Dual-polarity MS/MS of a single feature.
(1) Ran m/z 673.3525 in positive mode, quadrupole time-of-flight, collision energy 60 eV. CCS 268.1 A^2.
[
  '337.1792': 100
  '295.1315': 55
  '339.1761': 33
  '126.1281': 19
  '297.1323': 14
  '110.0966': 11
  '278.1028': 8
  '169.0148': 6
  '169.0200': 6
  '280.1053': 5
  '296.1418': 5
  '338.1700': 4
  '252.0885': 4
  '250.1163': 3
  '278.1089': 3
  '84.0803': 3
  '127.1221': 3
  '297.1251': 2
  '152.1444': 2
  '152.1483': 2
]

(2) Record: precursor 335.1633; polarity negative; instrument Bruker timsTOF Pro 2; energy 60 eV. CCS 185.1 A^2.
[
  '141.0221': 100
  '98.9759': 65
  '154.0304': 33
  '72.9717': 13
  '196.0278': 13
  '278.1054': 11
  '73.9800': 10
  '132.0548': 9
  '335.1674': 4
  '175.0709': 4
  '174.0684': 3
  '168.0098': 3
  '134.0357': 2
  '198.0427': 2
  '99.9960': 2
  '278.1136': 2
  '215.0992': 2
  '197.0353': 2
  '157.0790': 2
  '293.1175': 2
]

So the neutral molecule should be 336.1726 from 673.3525 as [2M+H]+; 336.1706 from 335.1633 as [M-H]-.
- Proposed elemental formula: C17H25ClN4O
- Fragment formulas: from the [M-H]- precursor, 278.1054 C14H17ClN3O-, 196.0278 C8H7ClN3O-, 141.0221 C6H6ClN2-, 132.0548 C7H6N3-, 98.9759 C3ClN2-
- Give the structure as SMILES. CC(C)N1C2CCC1CN(C(=O)c1[nH]nc(C3CC3)c1Cl)CC2
